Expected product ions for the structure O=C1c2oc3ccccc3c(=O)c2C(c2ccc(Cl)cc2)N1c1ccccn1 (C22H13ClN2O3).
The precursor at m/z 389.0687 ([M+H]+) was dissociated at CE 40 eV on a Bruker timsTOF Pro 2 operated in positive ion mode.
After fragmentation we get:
strong (over 30%): 249.066 [C15H9N2O2+]	277.062 [C16H9N2O3+]	361.075 [C21H14ClN2O2+]
medium (5 to 30%): 241.053	157.040	269.045	389.069 [C22H14ClN2O3+]	121.040 [C6H5N2O+]	234.067	215.038 [C12H8ClN2+]	78.035 [C5H4N+]	267.022 [C16H8ClO2+]
weak (up to 5%): 149.016	333.079 [C20H14ClN2O+]	234.079 [C15H10N2O+]
CCS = 189.4
